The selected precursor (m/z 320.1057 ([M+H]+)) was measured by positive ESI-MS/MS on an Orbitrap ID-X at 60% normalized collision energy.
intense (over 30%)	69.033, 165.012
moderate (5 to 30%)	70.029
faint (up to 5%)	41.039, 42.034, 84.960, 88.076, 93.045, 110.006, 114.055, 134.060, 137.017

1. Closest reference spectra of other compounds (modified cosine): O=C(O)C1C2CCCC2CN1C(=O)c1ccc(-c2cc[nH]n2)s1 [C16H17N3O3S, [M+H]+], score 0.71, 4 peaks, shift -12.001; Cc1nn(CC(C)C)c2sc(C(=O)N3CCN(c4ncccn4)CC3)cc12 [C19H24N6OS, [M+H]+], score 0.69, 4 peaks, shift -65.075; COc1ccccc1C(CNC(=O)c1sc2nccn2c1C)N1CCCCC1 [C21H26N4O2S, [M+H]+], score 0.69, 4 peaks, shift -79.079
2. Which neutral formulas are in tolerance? C9H18N7O2PS (+1.2 ppm), C15H17N3O3S (-2.0 ppm), C13H11F2N7O (-2.8 ppm), C10H20F3N3OS2 (-4.9 ppm); 31 CHNOPSFCl formulas within 5 ppm
3. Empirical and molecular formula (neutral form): C15H17N3O3S
4. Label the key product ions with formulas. 165.012 C7H5N2OS+, 137.017 C6H5N2S+, 70.029 C3H4NO+, 69.033 C4H5O+
5. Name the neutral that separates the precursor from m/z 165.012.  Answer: C8H13NO2
6. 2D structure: Cc1c(C(=O)N2CCOCC2)sc(NC(=O)C2CC2)c1C#N
7. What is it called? N-[3-cyano-4-methyl-5-(morpholin-4-ylcarbonyl)thien-2-yl]cyclopropanecarboxamide
